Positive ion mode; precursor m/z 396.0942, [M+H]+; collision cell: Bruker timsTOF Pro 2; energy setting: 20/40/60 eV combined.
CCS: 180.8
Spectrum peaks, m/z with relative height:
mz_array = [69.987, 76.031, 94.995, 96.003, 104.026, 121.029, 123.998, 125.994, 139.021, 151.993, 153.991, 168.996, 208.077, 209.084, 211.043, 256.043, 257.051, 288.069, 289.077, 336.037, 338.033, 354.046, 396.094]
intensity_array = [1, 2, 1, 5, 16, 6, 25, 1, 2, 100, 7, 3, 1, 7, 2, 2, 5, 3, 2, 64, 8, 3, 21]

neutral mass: 395.0861
precursor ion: C18H22NO5S2+
fragments: 354.046 C15H16NO5S2+, 336.037 C15H14NO4S2+, 288.069 C15H14NO3S+, 168.996 C7H5O3S+, 151.993 C7H4O2S+, 123.998 C6H4OS+, 104.026 C7H4O+, 96.003 C5H4S+
neutral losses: C3H6 (propene) to 354.046
formula: C18H21NO5S2
rdbe: 9
groups: amide, benzene ring
smiles: CC(C)S(=O)(=O)c1ccc(C(=O)N(C)c2ccc(S(C)(=O)=O)cc2)cc1
